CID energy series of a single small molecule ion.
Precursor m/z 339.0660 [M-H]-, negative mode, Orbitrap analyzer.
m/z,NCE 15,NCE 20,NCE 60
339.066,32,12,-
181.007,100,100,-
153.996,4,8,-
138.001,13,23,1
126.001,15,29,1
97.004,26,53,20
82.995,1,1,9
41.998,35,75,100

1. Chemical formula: C15H12N6O2S
2. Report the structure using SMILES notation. Cn1nnc2ccc(-c3noc(CNC(=O)c4cccs4)n3)cc21
